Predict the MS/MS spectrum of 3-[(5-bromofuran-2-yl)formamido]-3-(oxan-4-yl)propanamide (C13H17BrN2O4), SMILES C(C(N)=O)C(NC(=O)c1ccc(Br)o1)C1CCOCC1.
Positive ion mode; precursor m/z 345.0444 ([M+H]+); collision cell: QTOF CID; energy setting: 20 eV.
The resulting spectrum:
intense [> 30 %] at m/z 286.0079, 328.0176.
moderate [5–30 %] at m/z 93.0714, 97.0652, 139.0756, 255.9978.
faint [≤ 5 %] at m/z 172.9229, 189.9495.
